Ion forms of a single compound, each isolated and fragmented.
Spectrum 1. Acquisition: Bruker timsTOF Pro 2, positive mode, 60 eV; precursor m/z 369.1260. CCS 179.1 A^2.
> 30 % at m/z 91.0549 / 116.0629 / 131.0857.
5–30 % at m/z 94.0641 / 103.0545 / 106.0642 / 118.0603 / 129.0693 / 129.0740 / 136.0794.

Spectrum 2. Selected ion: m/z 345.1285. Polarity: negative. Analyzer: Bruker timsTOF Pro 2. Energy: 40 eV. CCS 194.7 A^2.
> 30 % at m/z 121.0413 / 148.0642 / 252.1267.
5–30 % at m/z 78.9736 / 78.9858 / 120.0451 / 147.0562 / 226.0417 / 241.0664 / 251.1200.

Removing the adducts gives 346.1368 from 369.1260 as [M+Na]+; 346.1358 from 345.1285 as [M-H]-.
1. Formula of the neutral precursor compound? C18H22N2O3S
2. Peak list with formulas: from the [M+Na]+ precursor, 131.0857 C10H11+; 129.0693 C10H9+; 116.0629 C9H8+; 103.0545 C8H7+; 91.0549 C7H7+
3. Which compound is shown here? N-{2-methoxy-4-[(3-phenylcyclobutyl)amino]phenyl}methanesulfonamide
4. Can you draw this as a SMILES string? COc1cc(NC2CC(c3ccccc3)C2)ccc1NS(C)(=O)=O
